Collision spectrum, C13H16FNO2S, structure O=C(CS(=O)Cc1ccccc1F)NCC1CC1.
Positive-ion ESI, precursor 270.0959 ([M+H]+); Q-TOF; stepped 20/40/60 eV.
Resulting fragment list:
mz,intensity,formula
109.0453,100,C7H6F+
83.0296,13,
113.0842,7,C6H11NO+
161.0512,5,C6H11NO2S+
